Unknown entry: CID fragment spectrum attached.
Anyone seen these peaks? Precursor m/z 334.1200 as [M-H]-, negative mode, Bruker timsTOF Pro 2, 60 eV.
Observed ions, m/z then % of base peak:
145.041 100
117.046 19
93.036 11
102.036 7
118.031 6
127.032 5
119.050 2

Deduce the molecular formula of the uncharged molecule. C19H17N3O3
Molecular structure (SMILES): CC1(NC(=O)c2n[nH]c(=O)c3ccccc23)CCOc2ccccc21
